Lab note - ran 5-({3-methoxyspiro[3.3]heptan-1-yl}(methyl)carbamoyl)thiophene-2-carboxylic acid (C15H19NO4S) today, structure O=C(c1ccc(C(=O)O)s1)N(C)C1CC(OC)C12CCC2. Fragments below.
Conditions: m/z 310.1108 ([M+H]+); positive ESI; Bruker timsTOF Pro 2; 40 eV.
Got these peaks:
Mass	height	Ion
77.039	10.5	C6H5+
82.995	2.7	C4H3S+
91.055	8.9	C7H7+
93.070	4.8	C7H9+
110.990	29.8	C5H3OS+
124.112	4.1	C8H14N+
154.980	100.0	C6H3O3S+
CCS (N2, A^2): 171.1
